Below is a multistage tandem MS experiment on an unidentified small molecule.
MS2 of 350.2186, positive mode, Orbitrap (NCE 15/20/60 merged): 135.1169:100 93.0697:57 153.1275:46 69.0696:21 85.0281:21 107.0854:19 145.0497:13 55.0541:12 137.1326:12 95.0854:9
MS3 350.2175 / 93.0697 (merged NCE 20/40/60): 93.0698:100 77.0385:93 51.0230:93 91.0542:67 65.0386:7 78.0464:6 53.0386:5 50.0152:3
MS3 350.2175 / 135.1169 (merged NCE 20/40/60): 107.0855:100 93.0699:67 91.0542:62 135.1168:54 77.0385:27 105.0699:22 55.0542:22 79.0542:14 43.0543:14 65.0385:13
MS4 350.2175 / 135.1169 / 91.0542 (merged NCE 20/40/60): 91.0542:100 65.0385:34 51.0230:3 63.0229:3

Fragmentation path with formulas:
C16H32NO7+, minus C9H23NO7 gives C7H9+
C16H32NO7+, minus C6H17NO7 gives C10H15+, minus C3H8 gives C7H7+
Anyone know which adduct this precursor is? [M+NH4]+
What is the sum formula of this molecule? C16H28O7
Where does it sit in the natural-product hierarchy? Terpenoids / Monoterpenoids / Acyclic monoterpenoids
Molecular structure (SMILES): CC(C)=CCC(O)C(C)=CCOC1OC(CO)C(O)C(O)C1O
Name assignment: Rosiridin
Most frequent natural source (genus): Rhodiola
